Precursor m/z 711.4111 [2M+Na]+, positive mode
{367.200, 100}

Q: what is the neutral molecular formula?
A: C20H28N2O3
Q: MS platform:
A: Bruker timsTOF Pro 2
Q: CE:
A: 20/40/60 eV combined
Q: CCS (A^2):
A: 290.5
